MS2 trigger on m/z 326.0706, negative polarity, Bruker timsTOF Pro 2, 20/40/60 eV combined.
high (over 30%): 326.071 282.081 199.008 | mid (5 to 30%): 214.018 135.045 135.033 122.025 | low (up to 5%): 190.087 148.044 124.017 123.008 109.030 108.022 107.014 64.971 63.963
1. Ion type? [M-H]-
2. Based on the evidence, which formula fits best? C14H17NO6S
3. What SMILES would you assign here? O=C(O)C1CCN(S(=O)(=O)c2ccc3c(c2)OCCO3)CC1
4. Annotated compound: 1-(2,3-dihydro-1,4-benzodioxine-6-sulfonyl)piperidine-4-carboxylic acid
